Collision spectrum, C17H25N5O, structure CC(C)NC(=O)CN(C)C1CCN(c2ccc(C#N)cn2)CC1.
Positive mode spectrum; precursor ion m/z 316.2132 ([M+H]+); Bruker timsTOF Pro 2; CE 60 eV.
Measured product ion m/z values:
76.0183	85	C5H2N+
78.0341	28	C5H4N+
84.0807	180	C5H10N+
92.0370	25	C5H4N2+
103.0293	856	C6H3N2+
105.0449	206	C6H5N2+
130.0406	60	C7H4N3+
131.0603	70	C8H7N2+
132.0561	999	C7H6N3+
141.0455	39	C9H5N2+
143.0477	29
144.0558	73	C8H6N3+
156.0562	36	C9H6N3+
157.0648	67
158.0718	287	C9H8N3+
170.0713	38	C10H8N3+
